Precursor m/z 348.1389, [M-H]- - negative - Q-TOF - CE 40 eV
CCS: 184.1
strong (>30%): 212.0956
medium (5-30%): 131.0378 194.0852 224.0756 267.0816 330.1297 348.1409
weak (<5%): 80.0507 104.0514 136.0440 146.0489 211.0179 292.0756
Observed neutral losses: H2O (water) to 330.1297. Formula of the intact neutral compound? C17H23N3O3S. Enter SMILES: Cc1c(NC(=O)c2cccn2C)cccc1S(=O)(=O)NC(C)(C)C.
